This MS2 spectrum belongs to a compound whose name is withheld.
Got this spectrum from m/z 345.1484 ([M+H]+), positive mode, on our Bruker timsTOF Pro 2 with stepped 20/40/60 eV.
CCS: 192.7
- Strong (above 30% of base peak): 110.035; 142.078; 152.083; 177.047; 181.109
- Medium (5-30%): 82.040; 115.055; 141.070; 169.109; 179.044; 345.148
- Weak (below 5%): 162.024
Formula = C18H21ClN4O
Smiles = CC(C)n1ccc(NC(=O)N2CC=C(c3cccc(Cl)c3)CC2)n1
